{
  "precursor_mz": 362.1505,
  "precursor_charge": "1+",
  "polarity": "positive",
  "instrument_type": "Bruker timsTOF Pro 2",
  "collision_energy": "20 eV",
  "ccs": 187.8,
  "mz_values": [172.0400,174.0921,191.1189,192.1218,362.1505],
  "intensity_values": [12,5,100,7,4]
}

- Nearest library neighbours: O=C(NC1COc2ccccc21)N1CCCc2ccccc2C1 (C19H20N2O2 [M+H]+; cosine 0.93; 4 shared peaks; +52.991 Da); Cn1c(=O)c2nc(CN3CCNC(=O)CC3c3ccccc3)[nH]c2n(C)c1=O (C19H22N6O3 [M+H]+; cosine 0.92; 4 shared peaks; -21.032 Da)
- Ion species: [M+H]+
- Neutral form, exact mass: 361.1426
- Which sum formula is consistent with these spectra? C21H19N3O3
- Write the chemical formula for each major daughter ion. 191.1189 C11H15N2O+; 174.0921 C11H12NO+; 172.0400 C10H6NO2+
- SMILES: NC(=O)C1CN(C(=O)c2c[nH]c(=O)c3ccccc23)CC1c1ccccc1
